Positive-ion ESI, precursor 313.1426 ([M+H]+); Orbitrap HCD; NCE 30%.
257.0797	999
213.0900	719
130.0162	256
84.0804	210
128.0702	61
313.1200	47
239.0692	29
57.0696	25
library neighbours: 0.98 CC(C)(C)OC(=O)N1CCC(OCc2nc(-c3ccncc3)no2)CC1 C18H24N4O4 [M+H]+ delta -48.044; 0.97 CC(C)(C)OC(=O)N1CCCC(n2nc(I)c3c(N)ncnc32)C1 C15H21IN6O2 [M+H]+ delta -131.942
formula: C14H21ClN4O2
groups: carbamate, piperidine, pyrimidine, aryl chloride
smiles: CC(C)(C)OC(=O)N1CCC(Nc2cc(Cl)ncn2)CC1
